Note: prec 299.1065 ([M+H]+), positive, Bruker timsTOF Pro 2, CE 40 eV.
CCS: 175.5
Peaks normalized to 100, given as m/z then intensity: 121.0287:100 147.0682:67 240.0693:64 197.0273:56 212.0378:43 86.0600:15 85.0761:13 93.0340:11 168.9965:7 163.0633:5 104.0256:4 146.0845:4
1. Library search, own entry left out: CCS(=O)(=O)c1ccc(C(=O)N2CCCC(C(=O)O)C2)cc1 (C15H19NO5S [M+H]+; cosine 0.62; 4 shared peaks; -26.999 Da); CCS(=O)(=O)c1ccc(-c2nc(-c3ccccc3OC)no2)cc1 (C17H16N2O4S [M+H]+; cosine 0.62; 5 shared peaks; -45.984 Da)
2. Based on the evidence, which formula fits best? C13H18N2O4S
3. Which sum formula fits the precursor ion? C13H19N2O4S+
4. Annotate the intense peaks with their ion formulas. 240.0693 C11H14NO3S+, 212.0378 C9H10NO3S+, 197.0273 C9H9O3S+, 168.9965 C7H5O3S+, 147.0682 C9H9NO+, 104.0256 C7H4O+, 86.0600 C4H8NO+, 85.0761 C4H9N2+
5. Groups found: amide, sulfone, benzene ring
6. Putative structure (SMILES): CCS(=O)(=O)c1ccc(C(=O)NCCNC(C)=O)cc1
